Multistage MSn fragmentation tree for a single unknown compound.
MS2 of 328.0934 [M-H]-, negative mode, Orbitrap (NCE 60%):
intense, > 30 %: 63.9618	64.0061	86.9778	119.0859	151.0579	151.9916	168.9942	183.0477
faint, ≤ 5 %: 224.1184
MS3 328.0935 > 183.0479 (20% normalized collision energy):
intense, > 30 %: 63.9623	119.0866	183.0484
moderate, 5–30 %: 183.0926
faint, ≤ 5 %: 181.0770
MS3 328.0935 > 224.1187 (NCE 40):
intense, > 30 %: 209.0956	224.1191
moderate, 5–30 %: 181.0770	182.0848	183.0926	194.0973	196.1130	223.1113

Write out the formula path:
C14H16F2N3O2S- -(C5H5F2N3)-> C9H11O2S-
Q: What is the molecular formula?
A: C14H17F2N3O2S
Q: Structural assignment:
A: Cc1cc(C)c(S(=O)(=O)Nc2c(C(F)F)n[nH]c2C)c(C)c1
